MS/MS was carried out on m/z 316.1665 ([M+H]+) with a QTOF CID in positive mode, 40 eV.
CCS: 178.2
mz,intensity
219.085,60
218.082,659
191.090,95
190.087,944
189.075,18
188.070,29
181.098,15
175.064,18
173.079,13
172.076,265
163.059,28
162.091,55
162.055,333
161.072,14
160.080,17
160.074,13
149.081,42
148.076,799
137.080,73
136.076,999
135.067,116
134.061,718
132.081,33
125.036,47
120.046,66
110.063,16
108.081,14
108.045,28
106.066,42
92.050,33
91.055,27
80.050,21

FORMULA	C17H21N3O3
SMILES	CC(C)(C)c1noc(CCC(=O)N2CCOc3ccccc32)n1
NAME	3-(3-tert-butyl-1,2,4-oxadiazol-5-yl)-1-(3,4-dihydro-2H-1,4-benzoxazin-4-yl)propan-1-one
